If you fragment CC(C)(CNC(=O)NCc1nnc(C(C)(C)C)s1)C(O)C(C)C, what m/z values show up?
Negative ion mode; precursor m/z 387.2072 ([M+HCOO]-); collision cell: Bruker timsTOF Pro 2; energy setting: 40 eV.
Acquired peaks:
(87.002 m/z, 42) C2H3N2S-;(112.982 m/z, 35);(113.098 m/z, 100) C7H13O-;(116.055 m/z, 33);(143.065 m/z, 22) C6H11N2S-
(170.118 m/z, 43) C9H16NO2-;(192.152 m/z, 4);(196.055 m/z, 3) C8H10N3OS-;(199.145 m/z, 5) C10H19N2O2-;(225.147 m/z, 4)
(341.200 m/z, 27) C16H29N4O2S-
